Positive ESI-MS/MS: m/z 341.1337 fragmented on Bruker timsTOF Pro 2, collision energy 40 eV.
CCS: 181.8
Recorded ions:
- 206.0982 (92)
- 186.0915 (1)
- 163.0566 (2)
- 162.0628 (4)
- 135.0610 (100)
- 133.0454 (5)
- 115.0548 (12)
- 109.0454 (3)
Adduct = [M+H]+
Neutral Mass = 340.1257
Formula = C16H21FN2O3S
Diagnostic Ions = 109.0454 = fluorobenzyl
Smiles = O=C(NCCN1CCS(=O)(=O)CC1)C1(c2ccccc2F)CC1
